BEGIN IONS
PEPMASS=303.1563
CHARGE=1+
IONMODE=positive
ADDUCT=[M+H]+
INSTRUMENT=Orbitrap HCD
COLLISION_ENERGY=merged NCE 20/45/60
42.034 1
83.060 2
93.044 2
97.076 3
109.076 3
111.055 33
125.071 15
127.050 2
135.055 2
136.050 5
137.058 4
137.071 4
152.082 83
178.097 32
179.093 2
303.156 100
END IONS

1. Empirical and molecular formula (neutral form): C14H18N6O2
2. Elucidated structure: COc1cc(N2CCN(c3nccn(C)c3=O)CC2)ncn1
